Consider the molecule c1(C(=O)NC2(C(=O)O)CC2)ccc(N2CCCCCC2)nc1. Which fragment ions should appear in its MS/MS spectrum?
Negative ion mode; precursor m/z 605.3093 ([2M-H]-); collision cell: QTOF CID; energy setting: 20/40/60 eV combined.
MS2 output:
**30-100%** 302.1508
**5-30%** 175.1236 / 258.1607
